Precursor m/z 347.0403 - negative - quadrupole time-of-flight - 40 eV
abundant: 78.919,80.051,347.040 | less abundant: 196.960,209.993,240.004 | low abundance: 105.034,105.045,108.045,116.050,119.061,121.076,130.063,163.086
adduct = [M-H]-
neutral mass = 348.0473
formula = C16H17BrN2O2
smiles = Cc1[nH]ccc1C(=O)N1CCOC(c2cccc(Br)c2)C1
